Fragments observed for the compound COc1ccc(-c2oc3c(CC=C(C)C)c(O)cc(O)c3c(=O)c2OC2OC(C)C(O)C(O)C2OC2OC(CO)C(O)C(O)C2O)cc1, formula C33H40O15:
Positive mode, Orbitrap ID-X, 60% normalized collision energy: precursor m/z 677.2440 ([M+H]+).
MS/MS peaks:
# MINOR (up to 5%)
55.0539 75.0437 187.0752
# INTERMEDIATE (5 to 30%)
57.0332 69.0332 83.0487 97.0280 135.0437 243.0652
# DOMINANT (over 30%)
71.0488 85.0280 313.0709
